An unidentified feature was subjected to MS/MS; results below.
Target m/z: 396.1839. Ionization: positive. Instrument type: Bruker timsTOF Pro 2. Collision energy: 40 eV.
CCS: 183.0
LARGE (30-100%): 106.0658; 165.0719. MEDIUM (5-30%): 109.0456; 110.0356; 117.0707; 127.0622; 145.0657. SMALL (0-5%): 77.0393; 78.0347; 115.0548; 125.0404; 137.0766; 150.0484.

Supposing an [M+H]+ ion, M works out to 396.1839 - 1.0073 = 395.1766 Da.
Mass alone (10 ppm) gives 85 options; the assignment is C21H22FN5O2, error +2.2 ppm, RDBE 13.
Fragment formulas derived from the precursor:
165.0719 C10H10FO+, loss of C11H13N5O
125.0404 C7H6FO+, loss of C14H17N5O
109.0456 C7H6F+, loss of C14H17N5O2; fluorobenzyl
Identified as O=C(Nc1ccn(CCc2ccncc2)n1)NC1CCCOc2c(F)cccc21 (molecular formula C21H22FN5O2).
Mirror-image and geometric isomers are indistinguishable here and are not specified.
